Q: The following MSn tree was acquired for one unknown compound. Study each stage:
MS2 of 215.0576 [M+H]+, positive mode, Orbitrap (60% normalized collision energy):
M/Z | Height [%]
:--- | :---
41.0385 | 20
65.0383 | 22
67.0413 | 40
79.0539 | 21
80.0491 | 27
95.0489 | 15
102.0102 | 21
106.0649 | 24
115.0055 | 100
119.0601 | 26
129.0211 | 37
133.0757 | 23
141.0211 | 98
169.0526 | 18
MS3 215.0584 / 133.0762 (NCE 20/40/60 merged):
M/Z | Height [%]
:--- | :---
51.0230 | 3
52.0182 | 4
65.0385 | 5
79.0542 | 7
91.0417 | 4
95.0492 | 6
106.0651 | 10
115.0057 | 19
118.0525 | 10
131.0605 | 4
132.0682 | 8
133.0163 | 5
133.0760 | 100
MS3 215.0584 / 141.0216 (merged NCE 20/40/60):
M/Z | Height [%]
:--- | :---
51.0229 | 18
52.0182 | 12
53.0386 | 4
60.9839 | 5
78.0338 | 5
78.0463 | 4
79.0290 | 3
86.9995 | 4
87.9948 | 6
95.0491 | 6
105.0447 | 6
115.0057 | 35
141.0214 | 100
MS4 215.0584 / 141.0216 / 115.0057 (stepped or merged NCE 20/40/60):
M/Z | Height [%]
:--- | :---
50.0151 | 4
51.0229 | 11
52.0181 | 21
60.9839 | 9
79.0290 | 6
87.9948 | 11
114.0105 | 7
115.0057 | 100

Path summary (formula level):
C9H12ClN2O2+, minus CH3ClO2 gives C8H9N2+
C9H12ClN2O2+, minus C3H6O2 gives C6H6ClN2+, minus C2H2 gives C4H4ClN2+
{"formula": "C9H11ClN2O2", "smiles": "CC(C(=O)O)n1cc(Cl)c(C2CC2)n1"}
